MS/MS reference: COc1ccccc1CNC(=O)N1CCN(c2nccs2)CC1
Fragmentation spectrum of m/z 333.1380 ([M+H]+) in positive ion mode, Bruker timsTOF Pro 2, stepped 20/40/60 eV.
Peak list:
121.065 999
91.054 858
170.075 711
127.033 326
333.138 106
93.070 85
100.022 62
196.055 54
172.072 46
290.133 39
153.049 39
70.065 27
CCS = 168.3
